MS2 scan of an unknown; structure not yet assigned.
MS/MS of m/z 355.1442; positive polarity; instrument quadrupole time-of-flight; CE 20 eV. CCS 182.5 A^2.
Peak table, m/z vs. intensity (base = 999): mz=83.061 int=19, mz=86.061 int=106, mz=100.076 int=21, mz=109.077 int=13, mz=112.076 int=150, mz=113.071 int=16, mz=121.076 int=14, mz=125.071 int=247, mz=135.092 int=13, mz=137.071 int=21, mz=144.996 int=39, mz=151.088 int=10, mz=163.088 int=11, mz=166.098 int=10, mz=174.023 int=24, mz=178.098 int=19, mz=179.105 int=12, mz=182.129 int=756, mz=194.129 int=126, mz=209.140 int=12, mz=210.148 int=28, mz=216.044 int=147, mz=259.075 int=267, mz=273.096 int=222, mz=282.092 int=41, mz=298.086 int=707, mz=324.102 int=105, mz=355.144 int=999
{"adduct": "[M+H]+", "formula": "C15H22N4O4S", "smiles": "Cc1ccc(S(=O)(=O)NCC2OCCN(C)C2c2ccnn2C)o1"}
